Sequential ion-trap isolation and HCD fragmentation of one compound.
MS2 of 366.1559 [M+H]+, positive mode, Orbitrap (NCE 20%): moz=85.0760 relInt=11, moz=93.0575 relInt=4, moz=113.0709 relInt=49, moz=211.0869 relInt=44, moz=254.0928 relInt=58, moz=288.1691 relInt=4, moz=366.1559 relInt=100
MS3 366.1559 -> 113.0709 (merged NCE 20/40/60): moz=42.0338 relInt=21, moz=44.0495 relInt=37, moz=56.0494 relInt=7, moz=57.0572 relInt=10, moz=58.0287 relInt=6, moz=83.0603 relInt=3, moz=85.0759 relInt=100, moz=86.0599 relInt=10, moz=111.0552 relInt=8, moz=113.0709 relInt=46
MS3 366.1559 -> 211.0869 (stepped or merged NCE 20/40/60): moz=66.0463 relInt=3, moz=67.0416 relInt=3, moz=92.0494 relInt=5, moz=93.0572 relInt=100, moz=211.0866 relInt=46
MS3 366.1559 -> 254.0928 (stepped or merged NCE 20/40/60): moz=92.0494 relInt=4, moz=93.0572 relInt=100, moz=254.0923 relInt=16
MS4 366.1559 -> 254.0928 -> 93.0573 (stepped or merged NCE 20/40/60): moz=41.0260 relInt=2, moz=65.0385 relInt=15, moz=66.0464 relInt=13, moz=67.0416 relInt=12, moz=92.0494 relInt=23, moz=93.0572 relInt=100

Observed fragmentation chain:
C19H20N5O3+ -(C14H11N3O2)-> C5H9N2O+
C19H20N5O3+ -(C5H8N2O)-> C14H12N3O2+ -(C8H5N2O2)-> C6H7N+
Formula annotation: C19H19N5O3
Q: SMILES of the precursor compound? CN1CC(c2nc(-c3cccc(OCc4cccnc4)c3)no2)NCC1=O
